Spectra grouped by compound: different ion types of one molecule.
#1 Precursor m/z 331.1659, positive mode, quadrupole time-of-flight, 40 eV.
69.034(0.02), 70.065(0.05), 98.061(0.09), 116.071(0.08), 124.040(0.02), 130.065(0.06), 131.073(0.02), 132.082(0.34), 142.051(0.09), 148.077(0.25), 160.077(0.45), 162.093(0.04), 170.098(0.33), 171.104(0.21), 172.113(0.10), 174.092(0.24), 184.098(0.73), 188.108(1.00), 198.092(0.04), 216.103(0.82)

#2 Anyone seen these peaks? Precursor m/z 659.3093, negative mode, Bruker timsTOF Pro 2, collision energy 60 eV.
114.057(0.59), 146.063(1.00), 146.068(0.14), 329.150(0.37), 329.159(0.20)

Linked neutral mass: 330.1586 from 331.1659 as [M+H]+; 330.1583 from 659.3093 as [2M-H]-
Question: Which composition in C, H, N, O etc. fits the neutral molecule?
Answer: C18H22N2O4
Question: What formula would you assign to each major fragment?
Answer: from the [2M-H]- precursor, 329.150 C18H21N2O4-, 146.063 C9H8NO-, 114.057 C5H8NO2-
Question: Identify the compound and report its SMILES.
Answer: O=C(O)C1CCN(C(=O)CCCN2C(=O)CCc3ccccc32)C1
Question: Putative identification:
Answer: 1-[4-(2-oxo-1,2,3,4-tetrahydroquinolin-1-yl)butanoyl]pyrrolidine-3-carboxylic acid
